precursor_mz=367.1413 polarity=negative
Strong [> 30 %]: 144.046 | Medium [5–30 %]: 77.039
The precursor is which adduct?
[M+HCOO]-
Which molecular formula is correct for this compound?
C18H18N4O2
Key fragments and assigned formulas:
144.046 C9H6NO-; 77.039 C6H5-
Proposed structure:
O=C(NCCc1ccccn1)NCc1cc(-c2ccccc2)on1
Instrument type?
Bruker timsTOF Pro 2
CE:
60 eV
CCS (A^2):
200.0
